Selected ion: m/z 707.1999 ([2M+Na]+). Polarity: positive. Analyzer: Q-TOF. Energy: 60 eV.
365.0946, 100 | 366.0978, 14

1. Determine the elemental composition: C15H19FN2O4S
2. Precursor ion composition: C30H38F2N4NaO8S2+
